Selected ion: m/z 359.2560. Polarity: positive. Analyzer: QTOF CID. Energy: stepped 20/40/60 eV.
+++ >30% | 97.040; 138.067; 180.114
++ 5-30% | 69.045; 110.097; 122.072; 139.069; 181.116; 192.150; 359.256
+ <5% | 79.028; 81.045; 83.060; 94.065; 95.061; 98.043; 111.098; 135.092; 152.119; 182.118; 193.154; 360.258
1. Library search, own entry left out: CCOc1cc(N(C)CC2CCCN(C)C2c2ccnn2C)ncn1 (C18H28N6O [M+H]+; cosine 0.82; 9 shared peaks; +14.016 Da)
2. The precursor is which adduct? [M+H]+
3. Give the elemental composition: C19H30N6O
4. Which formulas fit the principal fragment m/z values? 192.150 C11H18N3+, 180.114 C9H14N3O+, 152.119 C8H14N3+, 138.067 C6H8N3O+, 122.072 C6H8N3+, 110.097 C7H12N+, 97.040 C4H5N2O+, 69.045 C3H5N2+
5. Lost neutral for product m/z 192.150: C8H13N3O
6. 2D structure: C1CC(CN(C)c2nccnc2OC(C)C)C(c2cncn2C)N(C)C1
